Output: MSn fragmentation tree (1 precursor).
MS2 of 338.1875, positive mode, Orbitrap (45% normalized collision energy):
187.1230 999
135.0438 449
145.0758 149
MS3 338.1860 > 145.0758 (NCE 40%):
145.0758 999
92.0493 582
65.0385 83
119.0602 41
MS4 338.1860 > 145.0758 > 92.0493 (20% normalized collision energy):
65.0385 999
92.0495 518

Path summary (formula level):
C20H24N3O2+ -(C11H15NO2)-> C9H9N2+ -(C3H3N)-> C6H6N+
ADDUCT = [M+H]+
FORMULA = C20H23N3O2
SMILES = CCCn1c(CCNC(=O)c2ccccc2OC)nc2ccccc21
